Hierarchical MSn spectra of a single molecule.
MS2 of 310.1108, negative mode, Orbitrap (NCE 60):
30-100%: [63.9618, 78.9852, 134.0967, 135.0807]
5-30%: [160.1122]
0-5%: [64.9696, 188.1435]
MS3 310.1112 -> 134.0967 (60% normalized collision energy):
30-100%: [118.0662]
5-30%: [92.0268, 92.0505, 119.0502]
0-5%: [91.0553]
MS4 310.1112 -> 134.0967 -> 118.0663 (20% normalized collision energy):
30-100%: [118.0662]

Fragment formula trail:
C15H20NO4S- -(C6H8O4S)-> C9H12N- -(CH4)-> C8H8N-
adduct	[M-H]-
formula	C15H21NO4S
smiles	CC(C)c1ccc(OCC(=O)NC2CCS(=O)(=O)C2)cc1
